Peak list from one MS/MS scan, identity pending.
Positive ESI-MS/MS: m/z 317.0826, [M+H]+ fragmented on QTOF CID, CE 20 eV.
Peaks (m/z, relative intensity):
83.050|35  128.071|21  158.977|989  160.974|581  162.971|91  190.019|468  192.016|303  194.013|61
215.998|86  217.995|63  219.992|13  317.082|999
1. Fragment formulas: 215.998 C9H8Cl2NO+, 190.019 C8H10Cl2N+, 158.977 C7H5Cl2+, 83.050 C5H7O+
2. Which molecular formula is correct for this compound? C14H18Cl2N2O2
3. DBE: 6
4. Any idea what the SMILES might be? CN(Cc1cc(Cl)cc(Cl)c1)C(=O)NCC1CCOC1
